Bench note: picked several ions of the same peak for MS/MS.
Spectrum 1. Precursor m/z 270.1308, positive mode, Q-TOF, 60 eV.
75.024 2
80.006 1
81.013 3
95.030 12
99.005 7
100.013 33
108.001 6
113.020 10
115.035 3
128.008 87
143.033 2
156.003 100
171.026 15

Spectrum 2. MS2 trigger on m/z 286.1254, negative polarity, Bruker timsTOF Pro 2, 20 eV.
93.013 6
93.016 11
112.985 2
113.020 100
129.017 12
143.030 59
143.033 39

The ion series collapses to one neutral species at 287.1341 from 270.1308 as [M+H-H2O]+, 287.1327 from 286.1254 as [M-H]-.
1. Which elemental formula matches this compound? C14H19F2NO3
2. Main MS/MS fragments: from the [M+H-H2O]+ precursor, 171.026 C8H5F2O2+; 156.003 C7H2F2O2+; 128.008 C6H2F2O+; 113.020 C6H3F2+; 100.013 C5H2F2+
3. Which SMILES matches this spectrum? COc1c(F)ccc(F)c1C(=O)NCCC(O)C(C)C
